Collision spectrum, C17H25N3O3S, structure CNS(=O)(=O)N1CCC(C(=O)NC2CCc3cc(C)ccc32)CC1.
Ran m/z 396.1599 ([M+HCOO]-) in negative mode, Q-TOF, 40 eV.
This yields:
m/e	257.166	129.071	129.068	127.088
Height	100	7	3	28
CCS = 193.4
